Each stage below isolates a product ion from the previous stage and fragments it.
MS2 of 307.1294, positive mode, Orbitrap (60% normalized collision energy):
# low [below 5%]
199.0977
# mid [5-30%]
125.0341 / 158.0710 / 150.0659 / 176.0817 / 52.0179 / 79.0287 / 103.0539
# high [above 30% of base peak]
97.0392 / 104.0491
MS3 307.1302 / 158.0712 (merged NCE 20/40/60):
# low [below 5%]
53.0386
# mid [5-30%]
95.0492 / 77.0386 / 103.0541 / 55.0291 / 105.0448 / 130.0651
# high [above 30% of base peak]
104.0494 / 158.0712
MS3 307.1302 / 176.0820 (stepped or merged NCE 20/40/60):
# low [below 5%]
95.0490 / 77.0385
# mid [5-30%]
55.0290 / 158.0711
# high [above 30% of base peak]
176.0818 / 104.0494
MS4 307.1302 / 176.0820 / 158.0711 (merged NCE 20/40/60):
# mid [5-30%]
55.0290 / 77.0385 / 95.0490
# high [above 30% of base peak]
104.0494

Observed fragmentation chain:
C16H15N6O+, minus C7H7N3O gives C9H8N3+
- Which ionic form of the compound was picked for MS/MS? [M+H]+
- Predicted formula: C16H14N6O
- Title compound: [3-PHENYL-5,6-DIHYDRO[1,2,4]TRIAZOLO[4,3-A]PYRAZIN-7(8H)-YL](2-PYRAZINYL)METHANONE
- Can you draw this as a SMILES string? O=C(c1cnccn1)N1CCn2c(nnc2-c2ccccc2)C1
